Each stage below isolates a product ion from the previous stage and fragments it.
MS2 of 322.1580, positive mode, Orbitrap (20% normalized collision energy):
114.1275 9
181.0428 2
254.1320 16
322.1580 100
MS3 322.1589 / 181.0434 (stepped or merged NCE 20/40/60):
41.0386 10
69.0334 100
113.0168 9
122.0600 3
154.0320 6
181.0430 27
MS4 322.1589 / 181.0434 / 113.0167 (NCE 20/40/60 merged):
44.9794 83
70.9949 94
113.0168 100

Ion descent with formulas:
C16H24N3O2S+, minus C8H15NO gives C8H9N2OS+, minus C4H4O gives C4H5N2S+
1. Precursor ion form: [M+H]+
2. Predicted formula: C16H23N3O2S
3. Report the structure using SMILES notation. CCC1CCCCN1C(=O)Cc1csc(NC(=O)C2CC2)n1
